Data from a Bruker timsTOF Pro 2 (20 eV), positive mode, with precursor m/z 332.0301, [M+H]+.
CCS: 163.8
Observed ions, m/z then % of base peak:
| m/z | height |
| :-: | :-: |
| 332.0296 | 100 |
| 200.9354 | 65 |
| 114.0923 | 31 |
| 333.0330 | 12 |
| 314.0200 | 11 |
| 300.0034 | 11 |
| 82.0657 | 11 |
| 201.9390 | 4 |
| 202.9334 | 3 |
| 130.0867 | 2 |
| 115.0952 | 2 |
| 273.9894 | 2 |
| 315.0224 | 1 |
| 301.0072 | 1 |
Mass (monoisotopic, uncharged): 331.0219. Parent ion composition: C13H16BrFNO3+. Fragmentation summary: 314.0200 C13H14BrFNO2+; 200.9354 C7H3BrFO+; 114.0923 C6H12NO+. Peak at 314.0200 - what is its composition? C13H14BrFNO2+. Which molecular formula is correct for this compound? C13H15BrFNO3. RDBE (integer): 6. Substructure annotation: amide, alcohol, methoxy, benzene ring, pyrrolidine, aryl fluoride, aryl bromide. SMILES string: COC1CC(CO)N(C(=O)c2ccc(F)c(Br)c2)C1.
